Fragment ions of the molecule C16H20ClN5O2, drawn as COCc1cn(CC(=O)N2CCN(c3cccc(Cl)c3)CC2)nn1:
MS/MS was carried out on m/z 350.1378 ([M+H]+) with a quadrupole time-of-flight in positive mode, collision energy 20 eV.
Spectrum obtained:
below 5%: 98.0605, 140.0266, 178.0425, 193.0524, 219.0679, 318.1126
5-30%: 151.0867, 166.0420, 194.0609, 207.0688, 209.0842, 233.0843, 262.1113, 322.1320, 350.1381
above 30% of base peak: 194.0371, 195.0685, 223.0636, 237.0793, 290.1058
